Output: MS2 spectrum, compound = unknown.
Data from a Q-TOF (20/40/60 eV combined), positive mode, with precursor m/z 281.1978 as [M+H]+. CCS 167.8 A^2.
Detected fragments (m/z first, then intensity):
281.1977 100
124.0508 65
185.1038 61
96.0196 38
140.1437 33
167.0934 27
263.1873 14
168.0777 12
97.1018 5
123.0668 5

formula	C14H24N4O2
smiles	CCn1ncc(C(=O)N(CCO)CC2CCCCC2)n1
